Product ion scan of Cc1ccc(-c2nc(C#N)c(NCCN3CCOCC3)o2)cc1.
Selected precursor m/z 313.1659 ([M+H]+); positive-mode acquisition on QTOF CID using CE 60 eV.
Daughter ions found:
- DOMINANT: 103.055 114.092 [C6H12NO+] 155.061 [C10H7N2+]
- INTERMEDIATE: 70.066 [C4H8N+] 77.040 [C6H5+] 84.082 [C5H10N+] 91.055 [C7H7+] 100.076 [C5H10NO+] 113.072 [C5H9N2O+] 116.050 117.058 118.065 130.066 [C9H8N+] 157.098
- MINOR: 102.047 119.050
Collision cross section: 179.8
